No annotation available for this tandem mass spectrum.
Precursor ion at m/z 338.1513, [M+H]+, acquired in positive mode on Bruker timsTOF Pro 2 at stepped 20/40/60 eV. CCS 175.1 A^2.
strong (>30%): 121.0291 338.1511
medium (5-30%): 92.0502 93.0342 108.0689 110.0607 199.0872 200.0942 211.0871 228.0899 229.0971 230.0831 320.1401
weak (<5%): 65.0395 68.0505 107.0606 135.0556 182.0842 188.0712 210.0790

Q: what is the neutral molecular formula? C19H19N3O3. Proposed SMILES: Cc1ccc(NC(=O)c2cccc(OCc3c(C)noc3C)c2)nc1.
